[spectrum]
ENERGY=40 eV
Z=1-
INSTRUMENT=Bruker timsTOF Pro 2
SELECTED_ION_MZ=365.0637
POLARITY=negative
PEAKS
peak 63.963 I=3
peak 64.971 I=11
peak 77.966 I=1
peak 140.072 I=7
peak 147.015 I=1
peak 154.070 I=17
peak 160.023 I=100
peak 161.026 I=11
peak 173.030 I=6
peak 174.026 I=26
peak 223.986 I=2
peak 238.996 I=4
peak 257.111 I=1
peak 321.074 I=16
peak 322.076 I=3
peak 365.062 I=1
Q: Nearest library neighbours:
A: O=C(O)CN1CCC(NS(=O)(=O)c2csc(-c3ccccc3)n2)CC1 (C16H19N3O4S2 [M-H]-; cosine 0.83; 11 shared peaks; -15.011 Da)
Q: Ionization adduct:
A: [M-H]-
Q: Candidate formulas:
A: C14H12F2N6O2S (-0.2 ppm), C16H18N2O4S2 (+0.5 ppm), C12H15F5O7 (-7.7 ppm); 153 CHNOPSFCl formulas within 10 ppm
Q: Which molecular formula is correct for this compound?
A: C16H18N2O4S2
Q: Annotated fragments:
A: 321.074 C15H17N2O2S2-, 160.023 C9H6NS-, 64.971 HO2S-
Q: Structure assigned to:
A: 2-{1-[(2-phenyl-1,3-thiazol-4-yl)sulfonyl]piperidin-3-yl}acetic acid
Q: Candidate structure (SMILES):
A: O=C(O)CC1CCCN(S(=O)(=O)c2csc(-c3ccccc3)n2)C1
